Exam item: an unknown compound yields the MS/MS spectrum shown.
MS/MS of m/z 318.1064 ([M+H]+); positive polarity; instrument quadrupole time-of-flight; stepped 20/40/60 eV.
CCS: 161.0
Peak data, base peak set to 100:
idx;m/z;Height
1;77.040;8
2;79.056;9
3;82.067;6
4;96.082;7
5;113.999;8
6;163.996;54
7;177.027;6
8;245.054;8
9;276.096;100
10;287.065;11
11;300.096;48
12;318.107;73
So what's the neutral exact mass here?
317.0987
Looking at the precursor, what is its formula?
C13H15F3N3O3+
Can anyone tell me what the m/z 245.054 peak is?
C10H8F3N2O2+
Top-ranked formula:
C13H14F3N3O3
Compute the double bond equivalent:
7
Structure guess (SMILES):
CN1CC2CCC(CC1=O)N2C(=O)c1ncoc1C(F)(F)F
